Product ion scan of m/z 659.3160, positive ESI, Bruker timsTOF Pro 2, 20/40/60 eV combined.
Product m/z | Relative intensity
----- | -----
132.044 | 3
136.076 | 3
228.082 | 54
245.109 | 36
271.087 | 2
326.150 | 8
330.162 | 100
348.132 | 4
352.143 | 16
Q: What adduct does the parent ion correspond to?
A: [2M+H]+
Q: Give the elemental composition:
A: C18H20FN3O2
Q: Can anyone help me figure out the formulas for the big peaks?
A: 330.162 C18H21FN3O2+; 228.082 C14H11FNO+; 132.044 C8H6NO+
Q: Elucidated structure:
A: CC(C)NC(=O)NCc1cccc(NC(=O)c2cccc(F)c2)c1
